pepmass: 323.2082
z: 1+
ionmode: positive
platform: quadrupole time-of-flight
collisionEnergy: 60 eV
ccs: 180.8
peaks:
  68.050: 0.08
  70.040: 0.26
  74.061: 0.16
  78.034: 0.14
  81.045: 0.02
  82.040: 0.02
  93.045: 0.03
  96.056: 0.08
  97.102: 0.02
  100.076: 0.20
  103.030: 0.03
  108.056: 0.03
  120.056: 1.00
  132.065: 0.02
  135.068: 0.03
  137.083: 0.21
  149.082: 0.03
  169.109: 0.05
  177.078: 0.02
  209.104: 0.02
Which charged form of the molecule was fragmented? [M+H]+. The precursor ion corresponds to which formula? C16H27N4O3+. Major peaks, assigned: 137.083 C6H9N4+; 120.056 C6H6N3+; 100.076 C5H10NO+; 74.061 C3H8NO+; 70.040 C2H4N3+. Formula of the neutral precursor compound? C16H26N4O3. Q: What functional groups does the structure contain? amide, methoxy, pyrrolidine. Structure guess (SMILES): COC1CC(c2ncn[nH]2)N(C(=O)COC2CCC(C)CC2)C1.
